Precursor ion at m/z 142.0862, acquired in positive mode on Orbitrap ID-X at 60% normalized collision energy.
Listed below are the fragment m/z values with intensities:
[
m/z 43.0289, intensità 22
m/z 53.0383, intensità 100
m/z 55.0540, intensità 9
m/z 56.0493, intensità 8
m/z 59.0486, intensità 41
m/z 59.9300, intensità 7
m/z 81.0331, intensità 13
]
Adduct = [M+H]+
Formula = C7H11NO2
Class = Alkaloids and derivatives
Name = Guvacoline
Smiles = COC(=O)C1=CCCNC1
Main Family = Arecaceae
